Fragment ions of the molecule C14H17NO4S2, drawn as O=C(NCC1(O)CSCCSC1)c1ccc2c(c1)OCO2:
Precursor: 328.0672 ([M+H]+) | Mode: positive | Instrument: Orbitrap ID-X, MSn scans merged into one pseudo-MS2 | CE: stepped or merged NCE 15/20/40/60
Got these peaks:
strong (>30%): 145.014 149.023 310.057
medium (5-30%): 44.979 61.011 65.038 84.003 85.010 99.026 104.983 116.983 121.028
